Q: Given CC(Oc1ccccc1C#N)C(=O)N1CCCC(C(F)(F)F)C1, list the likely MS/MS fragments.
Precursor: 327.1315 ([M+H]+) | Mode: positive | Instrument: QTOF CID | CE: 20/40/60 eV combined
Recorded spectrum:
large, >30% at m/z 146.061, 152.069 [C6H9F3N+], 180.100 [C8H13F3N+], 327.132 [C16H18F3N2O2+].
medium, 5-30% at m/z 140.108 [C8H14NO+], 154.085 [C6H11F3N+], 208.095 [C9H13F3NO+], 209.103 [C9H14F3NO+].
Ion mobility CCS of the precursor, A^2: 166.6
